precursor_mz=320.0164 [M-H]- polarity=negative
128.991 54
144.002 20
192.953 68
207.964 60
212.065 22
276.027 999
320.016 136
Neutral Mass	321.0238
Candidate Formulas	C12H13ClFNO4S (-0.3 ppm), C16H7F4NS (+0.4 ppm), C14H4FN7S (+1.2 ppm), C8H14F2NO6PS (-3.3 ppm), C10H9F6NO2S (-6.7 ppm); 82 CHNOPSFCl formulas within 10 ppm
Formula	C12H13ClFNO4S
Precursor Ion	C12H12ClFNO4S-
Fragments	276.027 C11H12ClFNO2S-, 207.964 C6H4ClFNO2S-, 192.953 C6H3ClFO2S-
Groups	carboxylic acid, sulfonamide, benzene ring, pyrrolidine, aryl fluoride, aryl chloride
Smiles	CC1(C(=O)O)CCN(S(=O)(=O)c2cc(F)ccc2Cl)C1
Name	1-(2-chloro-5-fluorobenzenesulfonyl)-3-methylpyrrolidine-3-carboxylic acid
Instrument	Bruker timsTOF Pro 2
Collision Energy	20/40/60 eV combined
Ccs	163.6
